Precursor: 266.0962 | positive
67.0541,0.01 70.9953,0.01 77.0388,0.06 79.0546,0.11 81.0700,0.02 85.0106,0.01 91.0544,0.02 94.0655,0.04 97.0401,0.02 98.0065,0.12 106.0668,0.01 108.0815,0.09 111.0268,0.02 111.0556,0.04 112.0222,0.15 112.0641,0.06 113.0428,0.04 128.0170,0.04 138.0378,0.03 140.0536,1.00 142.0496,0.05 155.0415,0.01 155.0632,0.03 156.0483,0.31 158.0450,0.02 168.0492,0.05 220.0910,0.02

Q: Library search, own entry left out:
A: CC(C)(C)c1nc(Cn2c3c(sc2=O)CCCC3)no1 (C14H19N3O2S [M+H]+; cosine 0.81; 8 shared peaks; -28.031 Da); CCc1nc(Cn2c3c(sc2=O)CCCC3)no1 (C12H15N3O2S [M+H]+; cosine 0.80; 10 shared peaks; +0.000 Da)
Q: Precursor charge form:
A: [M+H]+
Q: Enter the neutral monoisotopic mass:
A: 265.0885
Q: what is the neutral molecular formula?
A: C12H15N3O2S
Q: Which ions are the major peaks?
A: 168.0492 C8H10NOS+; 156.0483 C7H10NOS+; 140.0536 C7H10NS+; 128.0170 C5H6NOS+; 112.0641 C5H8N2O+; 112.0222 C5H6NS+; 111.0556 C5H7N2O+; 98.0065 C4H4NS+
Q: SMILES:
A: c1(CC)noc(Cn2c3c(sc2=O)CCCC3)n1
Q: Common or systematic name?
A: 3-[(3-ethyl-1,2,4-oxadiazol-5-yl)methyl]-2,3,4,5,6,7-hexahydro-1,3-benzothiazol-2-one
Q: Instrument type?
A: Bruker timsTOF Pro 2
Q: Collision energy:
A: 40 eV
Q: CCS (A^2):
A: 157.6
